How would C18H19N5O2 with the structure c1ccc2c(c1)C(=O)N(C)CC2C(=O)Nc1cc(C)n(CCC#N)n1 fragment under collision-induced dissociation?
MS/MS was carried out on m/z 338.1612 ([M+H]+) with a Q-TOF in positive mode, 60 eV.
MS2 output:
[89.0392, 100.0]; [91.0547, 63.4]; [106.0653, 49.9]; [116.0497, 20.4]; [119.0494, 35.3]; [134.0604, 22.1]; [136.0504, 19.4]; [145.0528, 25.1]; [146.0606, 22.5]; [160.0769, 41.0]; [214.0981, 55.2]; [226.0976, 33.6]
Collision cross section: 170.9
